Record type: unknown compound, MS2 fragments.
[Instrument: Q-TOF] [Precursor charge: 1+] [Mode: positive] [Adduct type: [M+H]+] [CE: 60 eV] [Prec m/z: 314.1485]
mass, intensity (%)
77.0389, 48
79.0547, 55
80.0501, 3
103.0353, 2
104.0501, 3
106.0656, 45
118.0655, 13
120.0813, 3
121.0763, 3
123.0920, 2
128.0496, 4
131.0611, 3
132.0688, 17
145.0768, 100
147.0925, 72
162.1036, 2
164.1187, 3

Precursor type [M+H]+; M(neutral) = 314.1485 - 1.0073 = 313.1412 Da.
Accurate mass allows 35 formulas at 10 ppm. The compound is C15H18F3N3O (+3.3 ppm, 7 rings plus double bonds).
Identify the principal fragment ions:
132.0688 C8H8N2+, loss of C7H11F3NO
128.0496 C9H6N+, loss of C6H13F3N2O
121.0763 C7H9N2+, loss of C8H10F3NO
118.0655 C8H8N+, loss of C7H11F3N2O
106.0656 C7H8N+, loss of C8H11F3N2O
Identified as Cc1ncc2c(n1)CCCC2NC(=O)CC1(C(F)(F)F)CC1 (molecular formula C15H18F3N3O).
